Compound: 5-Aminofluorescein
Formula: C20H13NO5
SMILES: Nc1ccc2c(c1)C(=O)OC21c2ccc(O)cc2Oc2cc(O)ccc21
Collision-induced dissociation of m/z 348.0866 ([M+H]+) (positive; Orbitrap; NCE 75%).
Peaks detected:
65.0383 28 C5H5+
92.0491 40 C6H6N+
202.0777 48
203.0853 21
217.0888 24
218.0965 25
230.0965 29
231.0805 37
233.0840 21
237.0547 20
246.0916 54
248.1073 26
258.0674 30 C18H10O2+
259.0748 21 C18H11O2+
273.0788 23 C18H11NO2+
274.0866 44 C18H12NO2+
286.0870 39 C19H12NO2+
287.0710 40 C19H11O3+
302.0817 100 C19H12NO3+
304.0973 54 C19H14NO3+
